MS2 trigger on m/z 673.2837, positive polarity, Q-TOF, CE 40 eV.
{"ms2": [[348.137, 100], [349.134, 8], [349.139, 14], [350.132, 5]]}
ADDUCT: [2M+Na]+
FORMULA: C15H23N3O3S
